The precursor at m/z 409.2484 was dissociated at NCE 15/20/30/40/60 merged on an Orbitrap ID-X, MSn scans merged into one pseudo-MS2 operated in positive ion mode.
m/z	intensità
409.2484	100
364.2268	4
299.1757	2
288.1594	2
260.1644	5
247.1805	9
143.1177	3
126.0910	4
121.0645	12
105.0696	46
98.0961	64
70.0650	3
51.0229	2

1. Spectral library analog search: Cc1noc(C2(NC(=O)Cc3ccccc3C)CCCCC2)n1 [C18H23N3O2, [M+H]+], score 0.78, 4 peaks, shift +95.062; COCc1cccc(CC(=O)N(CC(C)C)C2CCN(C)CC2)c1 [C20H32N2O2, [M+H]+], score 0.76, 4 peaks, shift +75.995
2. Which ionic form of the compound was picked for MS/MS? [M+H]+
3. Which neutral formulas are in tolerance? C25H32N2O3 (-0.4 ppm), C22H36ClF3O (+1.1 ppm), C20H33ClN6O (+1.7 ppm), C20H32F4N2O2 (+2.8 ppm); 29 CHNOPSFCl formulas within 5 ppm
4. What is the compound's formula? C25H32N2O3
5. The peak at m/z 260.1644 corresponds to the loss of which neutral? C9H11NO
6. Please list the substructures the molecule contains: amide; methoxy; benzene ring; piperidine
7. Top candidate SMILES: COc1ccc(CCC(=O)N2CCCC(C)(C(=O)NCc3ccccc3C)C2)cc1
8. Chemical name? 1-[3-(4-METHOXYPHENYL)PROPANOYL]-3-METHYL-N-[(2-METHYLPHENYL)METHYL]PIPERIDINE-3-CARBOXAMIDE
